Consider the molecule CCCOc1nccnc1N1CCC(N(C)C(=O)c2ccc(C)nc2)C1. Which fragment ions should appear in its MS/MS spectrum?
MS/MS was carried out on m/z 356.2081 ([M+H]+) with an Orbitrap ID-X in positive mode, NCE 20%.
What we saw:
120.044 <9%> 164.082 <5%> 203.118 <5%> 206.129 <12%> 314.161 <12%> 356.208 <100%>
